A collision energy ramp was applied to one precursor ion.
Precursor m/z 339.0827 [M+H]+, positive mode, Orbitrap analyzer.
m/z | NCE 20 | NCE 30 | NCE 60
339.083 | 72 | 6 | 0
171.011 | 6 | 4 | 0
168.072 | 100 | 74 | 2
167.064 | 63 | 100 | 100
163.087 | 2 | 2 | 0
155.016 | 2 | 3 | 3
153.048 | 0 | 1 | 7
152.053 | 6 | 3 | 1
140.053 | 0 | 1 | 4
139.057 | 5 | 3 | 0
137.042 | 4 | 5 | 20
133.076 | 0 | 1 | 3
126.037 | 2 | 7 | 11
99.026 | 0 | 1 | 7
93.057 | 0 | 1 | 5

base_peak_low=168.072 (C8H12N2S+); base_peak_high=167.064 (C8H11N2S+)
Molecular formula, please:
C15H18N2O3S2
Top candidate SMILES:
CCc1ccc(C(C)=NNS(=O)(=O)c2ccc(OC)cc2)s1
What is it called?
N'-[1-(5-ethyl-2-thienyl)ethylidene]-4-methoxybenzenesulfonohydrazide
